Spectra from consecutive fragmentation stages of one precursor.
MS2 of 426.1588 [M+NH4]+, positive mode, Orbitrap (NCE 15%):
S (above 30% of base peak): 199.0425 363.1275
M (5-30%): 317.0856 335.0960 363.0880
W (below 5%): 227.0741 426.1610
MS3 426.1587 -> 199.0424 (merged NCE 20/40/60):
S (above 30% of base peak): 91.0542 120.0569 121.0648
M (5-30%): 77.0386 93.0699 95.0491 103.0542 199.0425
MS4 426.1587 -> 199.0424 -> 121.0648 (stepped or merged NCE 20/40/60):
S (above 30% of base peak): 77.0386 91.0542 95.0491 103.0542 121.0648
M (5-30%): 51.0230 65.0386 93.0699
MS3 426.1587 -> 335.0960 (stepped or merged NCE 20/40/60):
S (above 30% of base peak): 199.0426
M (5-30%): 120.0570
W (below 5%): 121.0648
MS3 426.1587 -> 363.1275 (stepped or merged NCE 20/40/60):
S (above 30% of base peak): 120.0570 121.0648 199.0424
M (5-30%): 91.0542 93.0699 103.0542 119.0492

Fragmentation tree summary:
C20H28NO7S+ -(C11H17NO4)-> C9H11O3S+ -(CH2O2S)-> C8H9O+
C20H28NO7S+ -(C3H9NO2)-> C17H19O5S+
C20H28NO7S+ -(CH5NO2)-> C19H23O5S+
Question: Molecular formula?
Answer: C20H24O7S
Question: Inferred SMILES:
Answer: CCOC(Cc1ccc(OCCc2ccc(OS(C)(=O)=O)cc2)cc1)C(=O)O
Question: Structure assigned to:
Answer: Tesaglitazar
